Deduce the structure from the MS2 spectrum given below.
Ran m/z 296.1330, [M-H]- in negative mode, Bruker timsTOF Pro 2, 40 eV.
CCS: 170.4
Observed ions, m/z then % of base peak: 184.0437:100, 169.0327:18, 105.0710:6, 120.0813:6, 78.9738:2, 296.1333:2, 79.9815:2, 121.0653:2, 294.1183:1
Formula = C15H23NO3S
Smiles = Cc1ccc(S(=O)(=O)NC2CCCCCC2O)c(C)c1
